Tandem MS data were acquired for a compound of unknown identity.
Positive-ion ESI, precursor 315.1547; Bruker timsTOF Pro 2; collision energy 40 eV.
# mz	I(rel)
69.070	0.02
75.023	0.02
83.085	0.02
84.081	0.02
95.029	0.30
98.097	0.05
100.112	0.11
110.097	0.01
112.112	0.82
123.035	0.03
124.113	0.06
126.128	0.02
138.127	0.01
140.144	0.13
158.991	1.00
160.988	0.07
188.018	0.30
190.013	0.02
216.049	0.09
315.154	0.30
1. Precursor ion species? [M+H]+
2. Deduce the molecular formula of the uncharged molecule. C15H23FN2O2S
3. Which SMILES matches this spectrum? c1(S(=O)(=O)NCCCN2CCCC(C)C2)ccc(F)cc1
4. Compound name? 4-fluoro-N-[3-(3-methylpiperidin-1-yl)propyl]benzene-1-sulfonamide
